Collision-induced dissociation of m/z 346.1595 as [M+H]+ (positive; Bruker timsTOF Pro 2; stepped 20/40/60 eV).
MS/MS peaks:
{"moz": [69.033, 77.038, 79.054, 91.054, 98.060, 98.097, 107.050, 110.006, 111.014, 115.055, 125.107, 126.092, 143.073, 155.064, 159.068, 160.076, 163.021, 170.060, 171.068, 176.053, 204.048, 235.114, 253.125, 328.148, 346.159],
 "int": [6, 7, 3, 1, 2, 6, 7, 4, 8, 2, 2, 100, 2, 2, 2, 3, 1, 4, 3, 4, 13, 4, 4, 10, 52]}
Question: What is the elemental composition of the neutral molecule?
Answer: C18H23N3O2S
Question: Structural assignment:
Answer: n1c(CNC(C)CN2CCCC2=O)csc1COc1ccccc1
